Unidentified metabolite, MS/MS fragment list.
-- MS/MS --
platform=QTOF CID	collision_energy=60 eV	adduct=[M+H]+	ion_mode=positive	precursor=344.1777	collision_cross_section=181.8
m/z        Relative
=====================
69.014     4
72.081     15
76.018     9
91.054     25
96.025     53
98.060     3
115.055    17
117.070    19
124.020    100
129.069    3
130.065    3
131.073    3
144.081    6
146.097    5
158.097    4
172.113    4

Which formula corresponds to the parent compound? C19H22FN3O2. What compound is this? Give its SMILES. CCN1CCOC(CNC(=O)c2ccncc2F)C1c1ccccc1.
